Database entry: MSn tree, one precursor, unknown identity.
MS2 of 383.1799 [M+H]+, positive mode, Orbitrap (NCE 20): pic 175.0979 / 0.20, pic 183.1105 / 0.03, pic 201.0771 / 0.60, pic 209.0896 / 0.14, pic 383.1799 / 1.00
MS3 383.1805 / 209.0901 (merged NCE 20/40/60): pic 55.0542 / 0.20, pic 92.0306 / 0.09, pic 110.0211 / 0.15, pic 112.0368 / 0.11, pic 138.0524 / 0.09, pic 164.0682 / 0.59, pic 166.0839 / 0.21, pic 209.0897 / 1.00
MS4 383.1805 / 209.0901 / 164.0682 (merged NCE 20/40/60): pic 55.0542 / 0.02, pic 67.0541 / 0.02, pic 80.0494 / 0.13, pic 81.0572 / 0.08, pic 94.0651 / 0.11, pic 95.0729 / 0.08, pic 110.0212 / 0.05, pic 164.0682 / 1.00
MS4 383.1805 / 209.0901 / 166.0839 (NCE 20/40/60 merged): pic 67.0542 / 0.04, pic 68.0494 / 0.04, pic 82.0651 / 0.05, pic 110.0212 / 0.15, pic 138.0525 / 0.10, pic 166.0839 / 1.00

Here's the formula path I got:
C17H22F3N6O+, minus C9H10N4 gives C8H12F3N2O+, minus CH3NO gives C7H9F3N+
C17H22F3N6O+, minus C9H10N4 gives C8H12F3N2O+, minus CHNO gives C7H11F3N+
Q: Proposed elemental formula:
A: C17H21F3N6O
Q: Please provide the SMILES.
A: O=C(NCc1ccnc(-n2ccnc2)c1)NCC1CCN(CC(F)(F)F)C1
